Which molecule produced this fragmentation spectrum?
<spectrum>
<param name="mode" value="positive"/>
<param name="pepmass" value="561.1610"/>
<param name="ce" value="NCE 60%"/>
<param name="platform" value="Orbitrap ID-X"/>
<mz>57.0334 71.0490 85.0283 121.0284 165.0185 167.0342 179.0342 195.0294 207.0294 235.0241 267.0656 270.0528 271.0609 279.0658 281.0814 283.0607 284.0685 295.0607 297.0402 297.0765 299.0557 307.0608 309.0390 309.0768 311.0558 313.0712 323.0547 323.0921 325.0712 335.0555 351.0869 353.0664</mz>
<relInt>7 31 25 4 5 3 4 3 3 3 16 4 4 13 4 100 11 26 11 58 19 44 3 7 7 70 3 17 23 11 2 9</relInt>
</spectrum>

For [M+H]+ the neutral molecule weighs 561.1610 - 1.0073 = 560.1537.
5 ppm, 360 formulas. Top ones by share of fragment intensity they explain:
C22H31ClFN6O4PS -0.1 ppm, 98%
C22H25FN10O3S2 +0.1 ppm, 98%
C28H32O8S2 -0.2 ppm, 99%
C24H28F4N4O3S2 -0.3 ppm, 99%
C27H28O13 +1.3 ppm, 99%
Equal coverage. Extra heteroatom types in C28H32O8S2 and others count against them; C27H28O13 stands (+1.3 ppm, RDBE 14).
Top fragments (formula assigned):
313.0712 C17H13O6+, loss of C10H16O7
307.0608 C18H11O5+, loss of C9H18O8
297.0765 C17H13O5+, loss of C10H16O8
283.0607 C16H11O5+, loss of C11H18O8
71.0490 C4H7O+, loss of C23H22O12
Likely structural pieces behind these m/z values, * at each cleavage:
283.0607 *C(*)c1c(O)cc2oc(-c3ccc(O)cc3)cc(=O)c2c1O
What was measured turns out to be CC1OC(c2c(O)cc3oc(-c4ccc(O)cc4)cc(=O)c3c2O)C(OC2OC(C)C(O)C(O)C2O)C(O)C1=O, i.e. C27H28O13.
Natural-product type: Shikimates and Phenylpropanoids > Flavonoids
Which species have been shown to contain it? Zea mays
